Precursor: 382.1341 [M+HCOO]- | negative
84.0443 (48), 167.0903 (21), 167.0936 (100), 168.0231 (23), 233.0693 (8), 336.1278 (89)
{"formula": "C15H17F2N5O2", "precursor_ion": "C16H18F2N5O4-", "groups": "urea; benzene ring; morpholine; aryl fluoride", "smiles": "Cn1cnnc1C1CN(C(=O)NCc2cc(F)ccc2F)CCO1", "instrument": "Bruker timsTOF Pro 2", "collision_energy": "20 eV", "ccs": "186.1"}
